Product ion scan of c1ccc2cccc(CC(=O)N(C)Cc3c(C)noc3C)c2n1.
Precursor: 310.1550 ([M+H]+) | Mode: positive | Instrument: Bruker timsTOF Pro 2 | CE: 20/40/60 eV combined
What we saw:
142.0657	1.00
170.0607	0.87
110.0603	0.10
68.0494	0.08
115.0546	0.05
141.0579	0.05
201.1026	0.05
310.1555	0.03
116.0512	0.03
